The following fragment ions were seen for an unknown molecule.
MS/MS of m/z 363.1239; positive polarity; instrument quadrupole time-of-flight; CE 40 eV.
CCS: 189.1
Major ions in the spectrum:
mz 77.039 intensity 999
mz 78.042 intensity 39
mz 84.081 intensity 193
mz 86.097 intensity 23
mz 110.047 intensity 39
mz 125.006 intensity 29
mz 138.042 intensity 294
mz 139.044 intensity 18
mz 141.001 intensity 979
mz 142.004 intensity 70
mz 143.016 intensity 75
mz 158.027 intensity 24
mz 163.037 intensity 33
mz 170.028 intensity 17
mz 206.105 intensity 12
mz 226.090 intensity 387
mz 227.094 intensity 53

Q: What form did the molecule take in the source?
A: [M+H]+
Q: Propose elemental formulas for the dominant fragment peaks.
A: 226.090 C11H16NO2S+, 163.037 C5H3N6O+, 143.016 C6H7O2S+, 141.001 C6H5O2S+, 138.042 C4H4N5O+, 110.047 C3H4N5+, 84.081 C5H10N+, 77.039 C6H5+
Q: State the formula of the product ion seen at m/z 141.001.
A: C6H5O2S+
Q: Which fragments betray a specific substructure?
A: 77.039 = phenyl
Q: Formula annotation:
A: C15H18N6O3S
Q: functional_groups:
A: sulfonamide, benzene ring
Q: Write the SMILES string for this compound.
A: CC(C)(C)C(NS(=O)(=O)c1ccccc1)c1nc(-c2nnc[nH]2)no1
